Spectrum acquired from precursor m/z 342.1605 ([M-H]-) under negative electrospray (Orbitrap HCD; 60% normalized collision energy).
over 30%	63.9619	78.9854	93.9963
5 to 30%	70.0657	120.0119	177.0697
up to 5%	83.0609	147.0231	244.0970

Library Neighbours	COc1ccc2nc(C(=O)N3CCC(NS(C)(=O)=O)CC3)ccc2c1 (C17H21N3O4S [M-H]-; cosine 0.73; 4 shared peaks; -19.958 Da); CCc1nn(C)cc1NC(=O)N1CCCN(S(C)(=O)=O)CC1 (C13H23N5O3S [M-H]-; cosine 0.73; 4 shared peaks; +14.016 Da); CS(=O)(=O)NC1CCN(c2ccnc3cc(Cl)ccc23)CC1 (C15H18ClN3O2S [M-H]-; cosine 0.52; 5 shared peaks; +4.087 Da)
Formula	C14H25N5O3S
Precursor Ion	C14H24N5O3S-
Fragments	177.0697 C6H13N2O2S-, 120.0119 C3H6NO2S-, 93.9963 CH4NO2S-, 83.0609 C4H7N2-, 78.9854 CH3O2S-, 70.0657 C4H8N-, 63.9619 O2S-
Smiles	CCn1nc(C)c(NC(=O)N2CCCN(S(C)(=O)=O)CC2)c1C
